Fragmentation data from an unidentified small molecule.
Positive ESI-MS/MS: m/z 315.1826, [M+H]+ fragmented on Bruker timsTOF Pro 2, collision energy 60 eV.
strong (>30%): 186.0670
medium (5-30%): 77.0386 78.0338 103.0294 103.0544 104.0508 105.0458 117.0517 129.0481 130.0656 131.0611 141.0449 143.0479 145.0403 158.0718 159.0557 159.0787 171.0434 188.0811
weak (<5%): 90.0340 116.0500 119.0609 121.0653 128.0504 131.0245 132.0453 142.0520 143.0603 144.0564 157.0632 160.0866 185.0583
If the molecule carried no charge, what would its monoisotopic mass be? 314.1743
Fragment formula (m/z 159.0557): C9H7N2O+
Which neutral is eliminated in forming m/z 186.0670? C7H15NO
Provide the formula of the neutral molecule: C17H22N4O2
Which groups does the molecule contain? amide, pyridine, piperidine, pyrazole
Structural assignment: CCOC1CCN(C(=O)c2cn(C)nc2-c2cccnc2)CC1
